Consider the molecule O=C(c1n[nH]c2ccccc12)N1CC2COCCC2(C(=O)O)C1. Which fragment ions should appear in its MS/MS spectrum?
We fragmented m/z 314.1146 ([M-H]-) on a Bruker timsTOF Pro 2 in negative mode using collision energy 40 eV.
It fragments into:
117.0458 999 C7H5N2-
160.0515 65 C8H6N3O-
170.0823 114 C8H12NO3-
240.1137 70 C14H14N3O-
270.1243 204 C15H16N3O2-
Collision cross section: 183.4
